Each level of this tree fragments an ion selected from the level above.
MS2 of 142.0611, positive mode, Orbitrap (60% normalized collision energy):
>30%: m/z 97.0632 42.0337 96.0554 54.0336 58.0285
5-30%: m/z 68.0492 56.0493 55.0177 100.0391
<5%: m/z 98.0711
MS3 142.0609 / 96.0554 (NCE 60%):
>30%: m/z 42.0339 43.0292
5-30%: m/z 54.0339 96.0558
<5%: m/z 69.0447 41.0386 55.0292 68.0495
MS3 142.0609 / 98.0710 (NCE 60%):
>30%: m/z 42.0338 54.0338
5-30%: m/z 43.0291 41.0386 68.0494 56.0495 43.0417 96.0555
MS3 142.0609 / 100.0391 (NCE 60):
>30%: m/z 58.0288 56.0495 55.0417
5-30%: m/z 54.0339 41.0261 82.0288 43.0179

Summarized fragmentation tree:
C5H8N3O2+, minus CH2O2 gives C4H6N3+
C5H8N3O2+, minus CO2 gives C4H8N3+
C5H8N3O2+, minus CH2N2 gives C4H6NO2+
{"adduct": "[M+H]+", "formula": "C5H7N3O2", "smiles": "Cn1nncc1CC(=O)O"}
